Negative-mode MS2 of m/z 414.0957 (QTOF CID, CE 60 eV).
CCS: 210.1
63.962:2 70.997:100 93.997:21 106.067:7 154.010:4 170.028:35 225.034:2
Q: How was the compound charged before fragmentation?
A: [M-H]-
Q: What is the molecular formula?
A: C20H21N3O3S2
Q: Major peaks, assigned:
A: 170.028 C7H8NO2S-, 106.067 C7H8N-, 93.997 CH4NO2S-
Q: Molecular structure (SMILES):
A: c1ccccc1Cc1nc(C)c(C(=O)NCc2ccc(S(=O)(=O)NC)cc2)s1
